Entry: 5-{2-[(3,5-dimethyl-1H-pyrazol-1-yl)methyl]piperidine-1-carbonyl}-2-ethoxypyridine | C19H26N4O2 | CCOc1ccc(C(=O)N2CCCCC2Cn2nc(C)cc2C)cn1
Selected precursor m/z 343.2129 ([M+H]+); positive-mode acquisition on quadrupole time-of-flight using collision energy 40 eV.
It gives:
tall [>30%]: [219.114 / 247.145]
medium [5-30%]: [98.097 / 122.024 / 150.056]
Ion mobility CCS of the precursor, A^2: 188.4
